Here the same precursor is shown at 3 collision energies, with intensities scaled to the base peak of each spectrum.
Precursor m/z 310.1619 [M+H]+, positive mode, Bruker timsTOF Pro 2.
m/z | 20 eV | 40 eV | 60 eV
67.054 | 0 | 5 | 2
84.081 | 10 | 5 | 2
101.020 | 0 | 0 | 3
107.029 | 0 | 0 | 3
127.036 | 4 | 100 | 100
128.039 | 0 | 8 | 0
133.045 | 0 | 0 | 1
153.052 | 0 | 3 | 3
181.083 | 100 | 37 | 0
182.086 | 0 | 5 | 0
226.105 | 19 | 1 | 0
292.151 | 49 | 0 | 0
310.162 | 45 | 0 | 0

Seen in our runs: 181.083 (C11H11F2+) tops the low-energy scan, 127.036 (C7H5F2+) tops the high-energy scan.
- Major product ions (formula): 292.151 C17H20F2NO+, 226.105 C12H14F2NO+, 181.083 C11H11F2+, 127.036 C7H5F2+
- Molecular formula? C17H21F2NO2
- Molecular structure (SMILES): O=C(NC1CCCC1O)C1(c2cc(F)cc(F)c2)CCCC1
- Molecule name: 1-(3,5-difluorophenyl)-N-[(1R,2R)-2-hydroxycyclopentyl]cyclopentane-1-carboxamide
